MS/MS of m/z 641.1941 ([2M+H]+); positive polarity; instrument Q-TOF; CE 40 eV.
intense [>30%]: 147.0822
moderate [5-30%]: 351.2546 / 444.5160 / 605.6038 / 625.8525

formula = C16H17ClN2O3
precursor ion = C32H35Cl2N4O6+
fragments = 147.0822 C10H11O+
smiles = Cc1noc(Cl)c1CC(=O)NCC1CCOc2ccccc21
